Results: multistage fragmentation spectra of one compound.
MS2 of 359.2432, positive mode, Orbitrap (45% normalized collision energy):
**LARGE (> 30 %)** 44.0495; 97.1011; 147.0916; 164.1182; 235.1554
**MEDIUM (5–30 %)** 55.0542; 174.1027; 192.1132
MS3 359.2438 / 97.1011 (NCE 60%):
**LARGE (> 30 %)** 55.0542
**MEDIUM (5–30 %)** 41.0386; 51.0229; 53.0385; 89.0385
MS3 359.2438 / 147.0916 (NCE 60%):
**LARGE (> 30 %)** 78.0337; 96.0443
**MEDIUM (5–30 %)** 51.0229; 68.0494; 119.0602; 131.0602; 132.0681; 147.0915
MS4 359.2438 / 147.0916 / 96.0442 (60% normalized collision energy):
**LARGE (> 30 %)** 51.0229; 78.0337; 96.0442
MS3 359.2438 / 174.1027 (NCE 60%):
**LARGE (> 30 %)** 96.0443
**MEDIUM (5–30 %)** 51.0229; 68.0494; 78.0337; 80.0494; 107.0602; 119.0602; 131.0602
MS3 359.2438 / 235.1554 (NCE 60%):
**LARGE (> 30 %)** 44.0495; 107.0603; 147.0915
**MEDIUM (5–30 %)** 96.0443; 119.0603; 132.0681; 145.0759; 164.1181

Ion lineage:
C20H31N4O2+, minus C13H18N4O2 gives C7H13+
C20H31N4O2+, minus C11H20N2O2 gives C9H11N2+
C20H31N4O2+, minus C10H19NO2 gives C10H12N3+
C20H31N4O2+, minus C8H12O gives C12H19N4O+
1. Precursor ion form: [M+H]+
2. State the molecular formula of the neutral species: C20H30N4O2
3. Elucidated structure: CC(NC(=O)CC1CCCCC1)C(=O)NC1CCN(c2ccccn2)C1
